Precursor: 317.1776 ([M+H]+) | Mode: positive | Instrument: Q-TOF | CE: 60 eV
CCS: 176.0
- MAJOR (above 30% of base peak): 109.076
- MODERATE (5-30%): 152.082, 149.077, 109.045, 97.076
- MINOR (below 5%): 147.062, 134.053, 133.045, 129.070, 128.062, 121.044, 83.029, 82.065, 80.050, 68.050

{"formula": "C17H21FN4O", "smiles": "Cc1c(CNC(=O)N2CCCC2c2ccc(F)cc2)cnn1C"}
